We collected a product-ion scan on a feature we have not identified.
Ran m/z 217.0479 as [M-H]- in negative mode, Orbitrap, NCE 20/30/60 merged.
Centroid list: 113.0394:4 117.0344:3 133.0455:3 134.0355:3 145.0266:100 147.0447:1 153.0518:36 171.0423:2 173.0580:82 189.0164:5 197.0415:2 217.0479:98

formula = C10H9F3O2
smiles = O=C(O)CCc1ccc(C(F)(F)F)cc1
